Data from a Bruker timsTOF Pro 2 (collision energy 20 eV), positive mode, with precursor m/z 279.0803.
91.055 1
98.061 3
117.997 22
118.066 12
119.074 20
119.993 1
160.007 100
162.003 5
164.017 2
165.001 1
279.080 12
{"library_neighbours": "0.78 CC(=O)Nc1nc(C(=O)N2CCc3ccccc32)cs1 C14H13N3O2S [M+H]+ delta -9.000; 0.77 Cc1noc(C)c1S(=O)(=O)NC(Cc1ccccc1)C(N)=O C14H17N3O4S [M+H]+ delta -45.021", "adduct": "[M+H-NH3]+", "formula": "C13H17N3O3S", "fragments": "160.007 C5H6NO3S+; 119.074 C8H9N+; 117.997 C3H4NO2S+", "smiles": "c1ccccc1C(N)CNS(=O)(=O)c1c(C)noc1C", "name": "N-(2-amino-2-phenylethyl)-3,5-dimethyl-1,2-oxazole-4-sulfonamide"}
